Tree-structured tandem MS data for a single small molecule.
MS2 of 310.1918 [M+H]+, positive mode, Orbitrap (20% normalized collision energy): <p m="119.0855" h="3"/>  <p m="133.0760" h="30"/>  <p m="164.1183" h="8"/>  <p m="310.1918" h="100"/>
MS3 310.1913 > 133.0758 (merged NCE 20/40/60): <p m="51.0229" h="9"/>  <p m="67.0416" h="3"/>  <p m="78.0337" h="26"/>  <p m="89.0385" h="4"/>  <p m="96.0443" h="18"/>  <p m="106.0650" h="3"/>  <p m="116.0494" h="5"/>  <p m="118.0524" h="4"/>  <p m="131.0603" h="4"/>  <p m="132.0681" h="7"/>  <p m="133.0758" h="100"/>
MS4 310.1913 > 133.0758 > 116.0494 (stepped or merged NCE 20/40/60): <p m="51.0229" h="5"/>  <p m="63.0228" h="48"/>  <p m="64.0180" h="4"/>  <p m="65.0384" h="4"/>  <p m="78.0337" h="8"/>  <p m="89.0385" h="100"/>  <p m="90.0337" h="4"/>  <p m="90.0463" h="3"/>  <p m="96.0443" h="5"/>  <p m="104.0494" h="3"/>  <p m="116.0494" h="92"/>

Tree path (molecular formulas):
C19H24N3O+ -(C11H15NO)-> C8H9N2+ -(H3N)-> C8H6N+
{"formula": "C19H23N3O", "smiles": "CCC(C(=O)N(C)C1CN(c2ccccn2)C1)c1ccccc1"}
